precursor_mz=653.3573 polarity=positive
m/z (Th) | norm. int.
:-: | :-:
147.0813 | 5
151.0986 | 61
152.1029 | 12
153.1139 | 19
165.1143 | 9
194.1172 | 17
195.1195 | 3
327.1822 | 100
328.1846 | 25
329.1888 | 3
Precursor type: [2M+H]+
Neutral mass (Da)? 326.1743
Candidate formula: C18H22N4O2
Formula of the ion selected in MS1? C36H45N8O4+
Assign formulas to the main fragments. 327.1822 C18H23N4O2+; 165.1143 C8H13N4+; 153.1139 C7H13N4+; 151.0986 C7H11N4+; 147.0813 C10H11O+
What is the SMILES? CCc1nnc2n1CCN(C(=O)COc1ccc3c(c1)CCC3)C2
Instrument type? Bruker timsTOF Pro 2
Energy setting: 60 eV
Collision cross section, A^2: 250.2
